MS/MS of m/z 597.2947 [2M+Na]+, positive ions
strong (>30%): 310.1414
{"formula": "C17H21NO3", "fragments": "310.1414 C17H21NNaO3+", "instrument": "Bruker timsTOF Pro 2", "collision_energy": "20/40/60 eV combined", "ccs": "232.1"}
